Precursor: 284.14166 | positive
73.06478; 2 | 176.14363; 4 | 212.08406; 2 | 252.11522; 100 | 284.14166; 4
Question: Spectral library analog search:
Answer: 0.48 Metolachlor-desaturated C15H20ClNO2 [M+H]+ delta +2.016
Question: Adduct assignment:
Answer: [M+H]+
Question: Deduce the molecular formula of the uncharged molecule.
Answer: C15H22ClNO2
Question: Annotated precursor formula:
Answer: C15H23ClNO2+
Question: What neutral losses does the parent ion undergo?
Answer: CH4O (methanol) to 252.11522
Question: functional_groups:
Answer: amide, methoxy, benzene ring
Question: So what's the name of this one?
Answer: S-Metolachlor
Question: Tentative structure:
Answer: CCc1cccc(C)c1N(C(=O)CCl)C(C)COC
Question: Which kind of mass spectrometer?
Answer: Orbitrap ID-X
Question: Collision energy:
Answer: NCE 20
